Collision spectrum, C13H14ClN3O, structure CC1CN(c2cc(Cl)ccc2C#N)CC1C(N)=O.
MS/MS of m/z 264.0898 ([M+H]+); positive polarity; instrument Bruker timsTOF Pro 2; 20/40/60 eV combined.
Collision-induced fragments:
strong (>30%): 163.007 [C8H4ClN2+] 219.069 [C12H12ClN2+] 247.064 [C13H12ClN2O+]
medium (5-30%): 83.050 [C5H7O+] 100.019 [C7H2N+] 135.996 [C7H3ClN+] 164.004 167.073 [C12H9N+] 169.079 183.092 [C12H11N2+] 184.100 [C12H12N2+] 202.042 [C12H9ClN+] 203.040 217.054 [C12H10ClN2+] 264.091 [C13H15ClN3O+]
weak (<5%): 182.085 201.035 [C12H8ClN+] 204.058 [C12H11ClN+]
CCS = 157.2
